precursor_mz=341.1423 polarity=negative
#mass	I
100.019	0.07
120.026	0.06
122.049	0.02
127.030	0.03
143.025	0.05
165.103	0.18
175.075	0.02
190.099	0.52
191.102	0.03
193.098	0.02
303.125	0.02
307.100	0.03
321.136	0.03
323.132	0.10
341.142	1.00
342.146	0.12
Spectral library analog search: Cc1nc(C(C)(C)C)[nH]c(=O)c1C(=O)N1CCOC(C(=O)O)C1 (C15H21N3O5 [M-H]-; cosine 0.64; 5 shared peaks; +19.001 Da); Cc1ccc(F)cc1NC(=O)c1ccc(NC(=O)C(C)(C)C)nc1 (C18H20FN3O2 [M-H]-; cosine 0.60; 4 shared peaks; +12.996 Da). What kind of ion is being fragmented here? [M-H]-. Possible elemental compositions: C19H23N2O2P (-0.4 ppm), C12H27ClN4O3S (+1.0 ppm), C18H19FN4O2 (+1.1 ppm), C11H24FN4O5P (+8.0 ppm), C15H23FN4O2S (-8.8 ppm); 53 CHNOPSFCl formulas within 10 ppm. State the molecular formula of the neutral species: C18H19FN4O2. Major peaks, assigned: 323.132 C18H16FN4O-, 190.099 C10H12N3O-, 165.103 C9H13N2O-. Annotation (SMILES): Cc1nc(C(C)(C)C)[nH]c(=O)c1C(=O)NCc1ccc(C#N)cc1F. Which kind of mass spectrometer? Bruker timsTOF Pro 2. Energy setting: 20/40/60 eV combined. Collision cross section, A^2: 189.0.
